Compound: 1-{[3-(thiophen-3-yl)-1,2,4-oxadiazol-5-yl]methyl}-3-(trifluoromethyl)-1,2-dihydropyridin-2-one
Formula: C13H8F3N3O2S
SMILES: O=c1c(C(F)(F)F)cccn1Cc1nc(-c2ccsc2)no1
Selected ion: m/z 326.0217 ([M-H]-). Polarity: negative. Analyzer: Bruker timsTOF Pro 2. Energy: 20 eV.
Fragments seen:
162.0172,626[C6H3F3NO-] 190.0117,1000 197.0161,40
326.0212,123[C13H7F3N3O2S-]
